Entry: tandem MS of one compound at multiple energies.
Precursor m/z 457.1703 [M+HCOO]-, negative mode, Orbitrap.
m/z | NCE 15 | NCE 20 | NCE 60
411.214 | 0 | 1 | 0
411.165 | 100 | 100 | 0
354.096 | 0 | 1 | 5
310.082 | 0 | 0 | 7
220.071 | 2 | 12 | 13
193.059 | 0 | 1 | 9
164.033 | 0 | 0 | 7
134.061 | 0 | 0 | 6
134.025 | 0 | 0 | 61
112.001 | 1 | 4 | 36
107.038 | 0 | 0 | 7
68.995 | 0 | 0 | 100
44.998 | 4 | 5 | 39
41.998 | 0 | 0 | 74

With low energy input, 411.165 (C19H22F3N4O3-) is the prominent product ion; with high energy input, 68.995 (CF3-) is.
Which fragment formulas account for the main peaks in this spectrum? 411.165 C19H22F3N4O3-; 220.071 C8H9F3N3O-; 134.025 C7H4NO2-; 68.995 CF3-; 41.998 CNO-. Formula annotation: C19H23F3N4O3. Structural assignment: CCCCOc1ccc(NC(=O)N2CCC(c3nnc(C(F)(F)F)o3)CC2)cc1.
